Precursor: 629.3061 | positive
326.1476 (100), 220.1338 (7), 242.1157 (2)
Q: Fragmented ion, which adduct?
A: [2M+Na]+
Q: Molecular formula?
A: C16H21N3O3
Q: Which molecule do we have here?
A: (4-{[(2R,4R)-4-methoxy-2-(5-methyl-1,3,4-oxadiazol-2-yl)pyrrolidin-1-yl]methyl}phenyl)methanol
Q: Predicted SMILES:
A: C1(OC)CC(c2nnc(C)o2)N(Cc2ccc(CO)cc2)C1
Q: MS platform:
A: Bruker timsTOF Pro 2
Q: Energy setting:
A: 40 eV
Q: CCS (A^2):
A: 232.9
